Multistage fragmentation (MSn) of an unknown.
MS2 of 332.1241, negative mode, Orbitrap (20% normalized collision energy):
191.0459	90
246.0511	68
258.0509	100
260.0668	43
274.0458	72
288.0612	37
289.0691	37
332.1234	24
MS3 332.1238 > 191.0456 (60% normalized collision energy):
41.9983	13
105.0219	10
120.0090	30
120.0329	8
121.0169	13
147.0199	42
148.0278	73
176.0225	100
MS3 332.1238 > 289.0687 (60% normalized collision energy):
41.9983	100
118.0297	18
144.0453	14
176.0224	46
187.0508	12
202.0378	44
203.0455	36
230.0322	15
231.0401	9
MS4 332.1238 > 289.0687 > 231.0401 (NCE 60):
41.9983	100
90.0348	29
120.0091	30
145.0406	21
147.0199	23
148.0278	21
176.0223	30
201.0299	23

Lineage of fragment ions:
C16H18N3O5- -(C7H11NO2)-> C9H7N2O3-
C16H18N3O5- -(C3H7)-> C13H11N3O5- -(C2H4NO)-> C11H7N2O4-
Question: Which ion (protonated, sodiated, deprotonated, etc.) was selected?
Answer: [M-H]-
Question: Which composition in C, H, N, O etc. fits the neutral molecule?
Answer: C16H19N3O5
Question: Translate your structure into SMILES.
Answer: COC1=Cc2c(nc3n(c2=O)C(C)C(=O)NC3(O)C(C)C)OC=C1
